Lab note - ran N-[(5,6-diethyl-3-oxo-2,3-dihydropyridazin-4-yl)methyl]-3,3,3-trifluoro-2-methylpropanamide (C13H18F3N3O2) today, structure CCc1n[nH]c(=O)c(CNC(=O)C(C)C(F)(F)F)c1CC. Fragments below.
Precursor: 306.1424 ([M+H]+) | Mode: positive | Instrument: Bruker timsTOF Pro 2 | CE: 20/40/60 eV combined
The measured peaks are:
67.055  37; 77.020  40 (C3H3F2+); 82.065  57; 92.050  48; 94.066  50; 109.077  126; 110.061  32; 137.108  336; 149.072  38; 165.103  999; 182.129  73 (C9H16N3O+); 306.143  655 (C13H19F3N3O2+)
Collision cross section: 163.4
